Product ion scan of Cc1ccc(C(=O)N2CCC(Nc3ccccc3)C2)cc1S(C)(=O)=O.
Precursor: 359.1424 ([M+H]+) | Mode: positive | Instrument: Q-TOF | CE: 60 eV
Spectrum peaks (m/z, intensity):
#Peak m/z	norm. int.	annotation
197.0282	100	C9H9O3S+
118.0426	51	C8H6O+
90.0474	35	C7H6+
91.0550	28	C7H7+
122.0369	27
94.0424	26
77.0401	26	C6H5+
137.0068	20	C7H5OS+
121.0660	20	C8H9O+
89.0396	17	C7H5+
154.0091	14	C7H6O2S+
105.0344	10	C7H5O+
Ion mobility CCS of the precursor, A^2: 189.3
